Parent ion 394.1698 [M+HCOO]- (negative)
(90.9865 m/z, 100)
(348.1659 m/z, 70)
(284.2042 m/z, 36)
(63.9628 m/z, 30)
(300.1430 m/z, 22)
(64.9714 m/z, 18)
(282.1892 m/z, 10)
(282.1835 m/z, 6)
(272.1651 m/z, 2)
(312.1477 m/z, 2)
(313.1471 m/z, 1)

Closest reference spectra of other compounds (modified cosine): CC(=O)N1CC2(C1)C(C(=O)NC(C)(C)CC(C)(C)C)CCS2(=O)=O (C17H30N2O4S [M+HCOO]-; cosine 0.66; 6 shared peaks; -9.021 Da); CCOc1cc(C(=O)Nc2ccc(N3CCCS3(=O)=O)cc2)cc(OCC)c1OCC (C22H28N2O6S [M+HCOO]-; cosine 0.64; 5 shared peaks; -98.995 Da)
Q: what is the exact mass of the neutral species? 349.1712
What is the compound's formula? C19H27NO3S
Compound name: N-{[1-(2-methylphenyl)cyclohexyl]methyl}-1,1-dioxo-1lambda6-thiolane-3-carboxamide
Enter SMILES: Cc1ccccc1C1(CNC(=O)C2CCS(=O)(=O)C2)CCCCC1
Instrument: Bruker timsTOF Pro 2
Energy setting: 40 eV
CCS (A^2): 194.8
